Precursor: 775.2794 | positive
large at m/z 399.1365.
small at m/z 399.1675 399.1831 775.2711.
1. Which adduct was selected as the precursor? [2M+Na]+
2. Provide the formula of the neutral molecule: C19H24N2O4S
3. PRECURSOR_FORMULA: C38H48N4NaO8S2+
4. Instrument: Bruker timsTOF Pro 2
5. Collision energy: 20 eV
6. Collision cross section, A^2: 269.1
